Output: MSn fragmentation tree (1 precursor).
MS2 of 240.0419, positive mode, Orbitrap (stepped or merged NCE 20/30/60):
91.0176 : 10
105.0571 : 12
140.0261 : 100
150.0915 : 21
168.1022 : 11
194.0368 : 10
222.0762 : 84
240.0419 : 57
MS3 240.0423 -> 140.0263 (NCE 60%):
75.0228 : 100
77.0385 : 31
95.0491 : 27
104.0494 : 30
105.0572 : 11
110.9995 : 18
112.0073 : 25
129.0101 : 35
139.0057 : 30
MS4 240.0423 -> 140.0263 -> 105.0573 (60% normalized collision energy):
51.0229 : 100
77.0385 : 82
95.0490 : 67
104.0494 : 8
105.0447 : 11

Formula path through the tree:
C11H11ClNO3+ -(C4H4O3)-> C7H7ClN+ -(Cl)-> C7H7N+
1. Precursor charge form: [M+H]+
2. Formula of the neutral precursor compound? C11H10ClNO3
3. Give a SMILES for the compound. c1ccc(N2CC(C(=O)O)CC2=O)cc1Cl
4. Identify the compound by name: 1-(3-chlorophenyl)-5-oxopyrrolidine-3-carboxylic acid
